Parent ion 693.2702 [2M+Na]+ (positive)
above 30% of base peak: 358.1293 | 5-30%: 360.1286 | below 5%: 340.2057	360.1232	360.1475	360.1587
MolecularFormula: C17H22ClN3O2
Annotate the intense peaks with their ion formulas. 358.1293 C17H22ClN3NaO2+
Which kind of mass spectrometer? Bruker timsTOF Pro 2
CE: stepped 20/40/60 eV
Collision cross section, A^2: 265.9
